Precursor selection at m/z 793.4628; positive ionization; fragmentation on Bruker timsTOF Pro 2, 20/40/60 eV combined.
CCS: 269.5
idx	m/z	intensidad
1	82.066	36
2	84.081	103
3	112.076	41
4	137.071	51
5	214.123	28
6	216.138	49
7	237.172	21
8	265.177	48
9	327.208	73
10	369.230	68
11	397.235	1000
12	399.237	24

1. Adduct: [2M+H]+
2. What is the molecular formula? C21H28N6O2
3. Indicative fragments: 84.081 = tetrahydropyridinium (piperidine type)
4. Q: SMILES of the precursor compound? O=C(NC1CCN(C(=O)CCc2ccccc2)CC1)C1CCc2nnnn2CC1
